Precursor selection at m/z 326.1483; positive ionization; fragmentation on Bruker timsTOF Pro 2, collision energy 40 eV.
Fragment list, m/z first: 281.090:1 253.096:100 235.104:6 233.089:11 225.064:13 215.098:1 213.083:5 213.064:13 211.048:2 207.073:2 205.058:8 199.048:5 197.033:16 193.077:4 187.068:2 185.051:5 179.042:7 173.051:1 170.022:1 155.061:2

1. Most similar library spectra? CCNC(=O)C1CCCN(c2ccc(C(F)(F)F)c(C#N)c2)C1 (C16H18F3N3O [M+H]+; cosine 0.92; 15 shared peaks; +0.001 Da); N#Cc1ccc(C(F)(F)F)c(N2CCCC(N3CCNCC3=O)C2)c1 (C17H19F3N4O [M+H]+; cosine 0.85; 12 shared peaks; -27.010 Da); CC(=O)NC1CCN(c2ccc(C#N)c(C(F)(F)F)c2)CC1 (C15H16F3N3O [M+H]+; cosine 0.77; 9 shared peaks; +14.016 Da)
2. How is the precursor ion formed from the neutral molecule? [M+H]+
3. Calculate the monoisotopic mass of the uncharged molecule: 325.1402
4. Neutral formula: C16H18F3N3O
5. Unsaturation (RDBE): 8
6. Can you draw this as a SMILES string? C(=O)(NCC)C1CCCN(c2ccc(C#N)cc2C(F)(F)F)C1
7. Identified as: 1-[4-cyano-2-(trifluoromethyl)phenyl]-N-ethylpiperidine-3-carboxamide
